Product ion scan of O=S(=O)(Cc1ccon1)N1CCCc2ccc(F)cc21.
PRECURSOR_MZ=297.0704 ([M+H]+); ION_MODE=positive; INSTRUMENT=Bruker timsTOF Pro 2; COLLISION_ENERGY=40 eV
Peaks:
tall (above 30% of base peak): 151.079; 150.072
medium (5-30%): 164.086; 136.055; 140.030
short (below 5%): 136.058; 179.065; 164.081; 187.086; 135.054; 203.097; 185.110; 152.087
